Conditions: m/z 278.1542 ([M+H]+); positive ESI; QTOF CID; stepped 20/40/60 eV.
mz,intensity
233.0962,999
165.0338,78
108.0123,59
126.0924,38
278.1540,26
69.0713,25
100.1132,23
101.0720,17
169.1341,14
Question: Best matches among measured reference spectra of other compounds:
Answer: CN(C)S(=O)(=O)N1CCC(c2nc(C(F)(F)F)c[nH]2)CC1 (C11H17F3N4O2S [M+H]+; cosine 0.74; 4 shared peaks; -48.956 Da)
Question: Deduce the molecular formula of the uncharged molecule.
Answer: C11H23N3O3S
Question: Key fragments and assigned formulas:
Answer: 233.0962 C9H17N2O3S+; 165.0338 C4H9N2O3S+; 126.0924 C7H12NO+; 108.0123 C2H6NO2S+
Question: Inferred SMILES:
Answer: C(CS(=O)(=O)NCC)NC(=O)N(C)CC1CCC1
